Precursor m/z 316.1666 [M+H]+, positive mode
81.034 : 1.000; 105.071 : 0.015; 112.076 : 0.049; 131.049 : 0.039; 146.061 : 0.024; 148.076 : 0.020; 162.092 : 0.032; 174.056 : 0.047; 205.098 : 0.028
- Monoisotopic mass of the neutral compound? 315.1583
- Candidate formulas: C14H28ClF2NS (-1.8 ppm), C17H21N3O3 (+3.3 ppm), C9H26ClN7OS (-4.7 ppm), C11H22N7O2P (+6.5 ppm); 33 CHNOPSFCl formulas within 10 ppm
- What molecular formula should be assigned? C17H21N3O3
- Precursor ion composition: C17H22N3O3+
- What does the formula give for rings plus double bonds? 9
- Resolved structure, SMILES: o1cccc1CN(C)C(=O)NCCc1cccc(C(=O)NC)c1
- Which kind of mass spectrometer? Bruker timsTOF Pro 2
- Which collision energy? 40 eV
- CCS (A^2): 167.9
